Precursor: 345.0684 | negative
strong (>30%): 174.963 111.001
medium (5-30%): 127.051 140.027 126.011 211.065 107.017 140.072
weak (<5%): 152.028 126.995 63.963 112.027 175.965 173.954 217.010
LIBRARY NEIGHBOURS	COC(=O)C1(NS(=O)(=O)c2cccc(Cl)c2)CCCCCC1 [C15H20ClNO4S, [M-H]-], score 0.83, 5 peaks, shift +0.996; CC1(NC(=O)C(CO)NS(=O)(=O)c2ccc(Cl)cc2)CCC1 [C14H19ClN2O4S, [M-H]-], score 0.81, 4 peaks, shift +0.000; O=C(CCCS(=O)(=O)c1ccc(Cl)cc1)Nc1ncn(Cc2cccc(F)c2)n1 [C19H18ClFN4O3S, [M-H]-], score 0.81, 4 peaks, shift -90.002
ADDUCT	[M-H]-
FORMULA	C14H19ClN2O4S
SMILES	CNC(=O)C(C)NC(=O)C(C)(C)S(=O)(=O)c1ccc(Cl)cc1
NAME	2-(4-chlorobenzenesulfonyl)-2-methyl-N-[(1R)-1-(methylcarbamoyl)ethyl]propanamide
INSTRUMENT	Bruker timsTOF Pro 2
COLLISION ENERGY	40 eV
CCS	173.8
